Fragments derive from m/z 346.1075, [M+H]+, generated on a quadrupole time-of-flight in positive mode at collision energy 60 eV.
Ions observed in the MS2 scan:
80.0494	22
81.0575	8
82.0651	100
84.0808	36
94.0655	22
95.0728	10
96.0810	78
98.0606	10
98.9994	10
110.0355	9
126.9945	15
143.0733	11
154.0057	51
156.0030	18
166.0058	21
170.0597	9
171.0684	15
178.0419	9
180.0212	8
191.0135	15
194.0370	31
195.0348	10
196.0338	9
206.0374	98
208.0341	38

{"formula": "C16H16ClN5O2", "name": "1-[4-(5-chloro-1,3-benzoxazol-2-yl)piperidin-1-yl]-2-(1H-1,2,4-triazol-1-yl)ethan-1-one", "smiles": "O=C(Cn1cncn1)N1CCC(c2nc3cc(Cl)ccc3o2)CC1"}
